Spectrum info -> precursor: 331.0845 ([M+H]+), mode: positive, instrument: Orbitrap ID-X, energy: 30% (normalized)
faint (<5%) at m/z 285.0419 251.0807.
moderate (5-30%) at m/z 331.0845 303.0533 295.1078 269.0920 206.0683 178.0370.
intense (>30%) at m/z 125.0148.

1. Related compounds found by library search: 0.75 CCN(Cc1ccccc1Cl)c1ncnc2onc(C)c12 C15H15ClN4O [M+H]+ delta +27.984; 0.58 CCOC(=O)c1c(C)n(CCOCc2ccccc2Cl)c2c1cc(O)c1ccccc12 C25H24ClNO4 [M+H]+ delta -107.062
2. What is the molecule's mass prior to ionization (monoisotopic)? 330.0771
3. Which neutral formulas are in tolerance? C17H15ClN2O3 (+0.3 ppm), C16H7FN8 (-1.7 ppm), C15H11FN4O4 (+2.4 ppm); 41 CHNOPSFCl formulas within 5 ppm
4. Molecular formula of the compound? C17H15ClN2O3
5. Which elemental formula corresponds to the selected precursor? C17H16ClN2O3+
6. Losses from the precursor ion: C2H4 (ethylene) to 303.0533
7. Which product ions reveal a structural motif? 125.0148 = chlorobenzyl
8. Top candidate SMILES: c1ccc(OCc2ccc(Cl)cc2)c2nc(C(=O)OCC)cn12
